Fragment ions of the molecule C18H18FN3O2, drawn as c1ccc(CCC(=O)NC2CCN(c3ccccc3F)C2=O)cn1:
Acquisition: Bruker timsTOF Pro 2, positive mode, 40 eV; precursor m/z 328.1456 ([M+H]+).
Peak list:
77.0392 3
78.0342 3
79.0544 2
92.0500 4
93.0573 2
106.0655 47
122.0406 5
124.0561 100
133.0769 4
134.0606 54
150.0718 5
177.0826 3
178.0669 13
195.0931 8
Collision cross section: 171.0
